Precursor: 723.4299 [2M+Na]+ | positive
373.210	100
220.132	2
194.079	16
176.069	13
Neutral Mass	350.2206
Formula	C19H30N2O4
Precursor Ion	C38H60N4NaO8+
Smiles	C1(C2CCCCC2)CC(C(=O)O)N(C(=O)CN2CCCCCC2=O)C1
Instrument	Bruker timsTOF Pro 2
Collision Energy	60 eV
Ccs	273.1
